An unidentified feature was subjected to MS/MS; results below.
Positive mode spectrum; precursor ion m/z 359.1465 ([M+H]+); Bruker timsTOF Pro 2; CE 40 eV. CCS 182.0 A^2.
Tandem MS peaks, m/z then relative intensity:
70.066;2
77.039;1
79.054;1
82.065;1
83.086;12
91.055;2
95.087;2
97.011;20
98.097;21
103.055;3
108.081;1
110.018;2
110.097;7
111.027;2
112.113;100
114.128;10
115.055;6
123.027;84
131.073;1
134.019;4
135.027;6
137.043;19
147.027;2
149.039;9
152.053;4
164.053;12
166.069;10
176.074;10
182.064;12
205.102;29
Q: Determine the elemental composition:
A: C16H26N2O3S2
Q: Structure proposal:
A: CC1CC(C)CN(S(=O)(=O)N2CC(CO)C(c3ccsc3)C2)C1
